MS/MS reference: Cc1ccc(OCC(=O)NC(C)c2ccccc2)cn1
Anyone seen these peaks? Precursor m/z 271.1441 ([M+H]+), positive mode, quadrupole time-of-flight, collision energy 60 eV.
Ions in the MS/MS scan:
77.0398 8
79.0557 7
80.0507 5
82.0664 9
91.0557 3
92.0504 4
94.0297 7
103.0553 7
105.0711 23
110.0610 100
115.0553 2
CCS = 162.5
